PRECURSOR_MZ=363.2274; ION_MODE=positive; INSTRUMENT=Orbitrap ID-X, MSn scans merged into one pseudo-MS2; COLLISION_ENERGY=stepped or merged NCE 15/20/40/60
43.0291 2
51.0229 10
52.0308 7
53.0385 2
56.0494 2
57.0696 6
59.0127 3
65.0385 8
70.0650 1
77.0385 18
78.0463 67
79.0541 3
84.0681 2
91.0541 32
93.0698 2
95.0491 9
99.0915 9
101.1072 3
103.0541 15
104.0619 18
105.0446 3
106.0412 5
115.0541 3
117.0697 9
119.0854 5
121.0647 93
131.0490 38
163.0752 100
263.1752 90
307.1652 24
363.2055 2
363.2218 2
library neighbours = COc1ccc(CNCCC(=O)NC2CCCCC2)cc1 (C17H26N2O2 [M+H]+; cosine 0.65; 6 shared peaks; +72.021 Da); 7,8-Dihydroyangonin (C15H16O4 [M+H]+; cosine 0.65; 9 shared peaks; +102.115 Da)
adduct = [M+H]+
formula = C20H30N2O4
groups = ester; methoxy; tertiary amine; carbamate; benzene ring; piperazine
smiles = COC(=O)Cc1ccc(CN2CCN(C(=O)OC(C)(C)C)C(C)C2)cc1
